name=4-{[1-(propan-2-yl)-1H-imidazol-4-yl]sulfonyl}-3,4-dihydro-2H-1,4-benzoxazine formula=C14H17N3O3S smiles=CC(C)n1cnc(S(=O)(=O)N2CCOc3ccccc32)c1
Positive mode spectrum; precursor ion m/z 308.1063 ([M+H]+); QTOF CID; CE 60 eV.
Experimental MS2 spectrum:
93.0345   7;
104.0503   3;
106.0661   13;
107.0504   3;
120.0451   100;
134.0607   19;
135.0685   36
Ion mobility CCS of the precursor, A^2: 165.5
